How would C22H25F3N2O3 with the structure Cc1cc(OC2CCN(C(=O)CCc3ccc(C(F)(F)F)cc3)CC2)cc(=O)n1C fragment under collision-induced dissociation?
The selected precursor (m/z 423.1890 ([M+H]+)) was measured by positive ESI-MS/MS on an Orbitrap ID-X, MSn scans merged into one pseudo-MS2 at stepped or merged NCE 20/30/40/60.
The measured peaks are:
Peak: 53.0385 / 5 "C4H5+"
Peak: 55.0540 / 3 "C4H7+"
Peak: 56.0494 / 16 "C3H6N+"
Peak: 58.0287 / 2 "C2H4NO+"
Peak: 68.0130 / 11 "C3H2NO+"
Peak: 68.9970 / 10
Peak: 72.0806 / 3 "C4H10N+"
Peak: 82.0650 / 3 "C5H8N+"
Peak: 84.0443 / 9 "C4H6NO+"
Peak: 84.0805 / 20 "C5H10N+"
Peak: 98.0599 / 20 "C5H8NO+"
Peak: 133.0447 / 4 "C9H6F+"
Peak: 140.0704 / 100 "C7H10NO2+"
Peak: 153.0508 / 7 "C9H7F2+"
Peak: 173.0572 / 7 "C9H8F3+"
Peak: 264.1194 / 4 "C15H16F2NO+"
Peak: 284.1258 / 11 "C15H17F3NO+"
Peak: 340.1154 / 5
Peak: 403.1829 / 5 "C22H25F2N2O3+"
Peak: 423.1888 / 22 "C22H26F3N2O3+"
